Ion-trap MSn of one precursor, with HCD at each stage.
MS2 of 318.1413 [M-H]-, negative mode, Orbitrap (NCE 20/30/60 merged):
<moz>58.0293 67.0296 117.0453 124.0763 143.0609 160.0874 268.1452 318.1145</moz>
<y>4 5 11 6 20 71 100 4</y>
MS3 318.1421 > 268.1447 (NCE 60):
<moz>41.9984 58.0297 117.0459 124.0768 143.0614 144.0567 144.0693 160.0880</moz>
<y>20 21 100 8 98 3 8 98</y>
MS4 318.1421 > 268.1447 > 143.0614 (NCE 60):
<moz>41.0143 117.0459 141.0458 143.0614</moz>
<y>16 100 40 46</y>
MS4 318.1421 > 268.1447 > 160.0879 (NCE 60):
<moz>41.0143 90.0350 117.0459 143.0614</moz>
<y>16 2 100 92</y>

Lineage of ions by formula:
C17H18F2N3O- -(CF2)-> C16H18N3O- -(C7H11NO)-> C9H7N2-
C17H18F2N3O- -(CF2)-> C16H18N3O- -(C7H8O)-> C9H10N3-
{"formula": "C17H19F2N3O", "smiles": "CC(NC(=O)CC1C=CCC1)c1nc2ccccc2n1C(F)F"}
